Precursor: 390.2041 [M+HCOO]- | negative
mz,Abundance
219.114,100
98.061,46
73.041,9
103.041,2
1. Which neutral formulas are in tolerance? C16H28FN3O4 (-1.4 ppm), C10H29FN7O3P (+1.6 ppm), C19H27N3O3 (+1.9 ppm), C19H30ClF2N (+7.0 ppm), C15H23N9O (+9.7 ppm); 27 CHNOPSFCl formulas within 10 ppm
2. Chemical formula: C19H27N3O3
3. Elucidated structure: Cc1ccc(CCC(=O)NCC(=O)N2CC(C(N)=O)CCC2C)cc1
4. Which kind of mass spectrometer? Bruker timsTOF Pro 2
5. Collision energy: 40 eV
6. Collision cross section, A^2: 192.2
